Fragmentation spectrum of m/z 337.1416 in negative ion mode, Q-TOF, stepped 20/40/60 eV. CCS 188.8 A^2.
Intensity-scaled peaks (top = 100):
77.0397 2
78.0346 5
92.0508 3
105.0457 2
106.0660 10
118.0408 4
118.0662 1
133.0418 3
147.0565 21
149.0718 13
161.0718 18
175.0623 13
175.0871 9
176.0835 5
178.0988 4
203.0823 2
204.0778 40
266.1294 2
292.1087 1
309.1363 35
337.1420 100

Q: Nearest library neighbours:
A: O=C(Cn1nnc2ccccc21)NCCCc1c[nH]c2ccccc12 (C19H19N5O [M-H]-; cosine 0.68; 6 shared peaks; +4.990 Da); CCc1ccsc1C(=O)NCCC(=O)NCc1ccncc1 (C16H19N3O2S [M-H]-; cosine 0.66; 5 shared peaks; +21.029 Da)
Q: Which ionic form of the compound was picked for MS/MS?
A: [M-H]-
Q: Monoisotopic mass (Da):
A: 338.1491
Q: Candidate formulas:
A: C17H18N6O2 (-0.7 ppm), C16H22N2O6 (+3.2 ppm), C11H24Cl2N8 (-3.6 ppm), C9H22F4N6OS (-6.9 ppm), C12H24FN4O4P (-9.0 ppm); 51 CHNOPSFCl formulas within 10 ppm
Q: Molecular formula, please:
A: C17H18N6O2
Q: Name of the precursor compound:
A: 3-[2-(1H-1,2,3-benzotriazol-1-yl)acetamido]-N-[(pyridin-3-yl)methyl]propanamide
Q: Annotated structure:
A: c1cccc2c1nnn2CC(=O)NCCC(=O)NCc1cccnc1
